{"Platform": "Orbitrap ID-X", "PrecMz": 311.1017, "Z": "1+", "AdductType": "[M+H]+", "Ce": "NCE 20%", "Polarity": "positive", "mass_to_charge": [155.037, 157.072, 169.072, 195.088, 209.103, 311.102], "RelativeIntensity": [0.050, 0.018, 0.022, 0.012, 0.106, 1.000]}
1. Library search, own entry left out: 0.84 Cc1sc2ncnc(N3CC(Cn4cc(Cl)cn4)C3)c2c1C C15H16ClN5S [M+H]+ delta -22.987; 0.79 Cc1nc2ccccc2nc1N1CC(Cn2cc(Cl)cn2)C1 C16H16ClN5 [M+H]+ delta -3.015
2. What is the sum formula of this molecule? C12H15ClN6O2
3. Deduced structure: COc1nc(OC)nc(N2CC(Cn3cc(Cl)cn3)C2)n1
